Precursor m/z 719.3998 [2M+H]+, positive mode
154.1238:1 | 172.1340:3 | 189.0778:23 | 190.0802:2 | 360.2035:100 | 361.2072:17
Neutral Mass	359.1957
Formula	C18H25N5O3
Fragments	360.2035 C18H26N5O3+, 189.0778 C9H9N4O+
Smiles	Cc1nn(C)c2ncc(NC(=O)N3CC(C)(C)OC4(CCOC4)C3)cc12
Name	N-{1,3-dimethyl-1H-pyrazolo[3,4-b]pyridin-5-yl}-7,7-dimethyl-2,6-dioxa-9-azaspiro[4.5]decane-9-carboxamide
Instrument	Bruker timsTOF Pro 2
Collision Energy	stepped 20/40/60 eV
Ccs	265.4
